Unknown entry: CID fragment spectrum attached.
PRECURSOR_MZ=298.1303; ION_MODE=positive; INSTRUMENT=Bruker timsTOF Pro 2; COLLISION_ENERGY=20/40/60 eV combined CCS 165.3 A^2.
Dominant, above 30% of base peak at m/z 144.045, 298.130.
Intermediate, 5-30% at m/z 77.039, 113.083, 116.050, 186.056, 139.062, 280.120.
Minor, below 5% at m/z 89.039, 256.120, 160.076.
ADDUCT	[M+H]+
NEUTRAL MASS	297.1226
FORMULA	C15H15N5O2
GROUPS	amide, benzene ring
SMILES	Cc1onc(-c2ccccc2)c1C(=O)Nc1nnc(C)n1C
